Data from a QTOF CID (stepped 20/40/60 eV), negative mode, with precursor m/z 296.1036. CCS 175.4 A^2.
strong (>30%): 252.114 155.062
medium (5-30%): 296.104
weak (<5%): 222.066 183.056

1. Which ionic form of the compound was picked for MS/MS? [M-H]-
2. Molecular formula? C16H15N3O3
3. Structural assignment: O=C(O)C1CCCN1C(=O)c1cnc(-c2ccccc2)nc1
